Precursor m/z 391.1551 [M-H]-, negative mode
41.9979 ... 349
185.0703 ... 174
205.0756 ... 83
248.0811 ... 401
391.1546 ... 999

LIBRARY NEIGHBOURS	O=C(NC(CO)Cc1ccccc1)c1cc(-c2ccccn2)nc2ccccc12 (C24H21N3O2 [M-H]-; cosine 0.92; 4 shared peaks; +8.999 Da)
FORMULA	C25H20N4O
PRECURSOR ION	C25H19N4O-
CLASS	Quinoline carboxamides
SMILES	O=C(NCCc1c[nH]c2ccccc12)c1cc(-c2ccccn2)nc2ccccc12
INSTRUMENT	Orbitrap ID-X
COLLISION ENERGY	NCE 20%
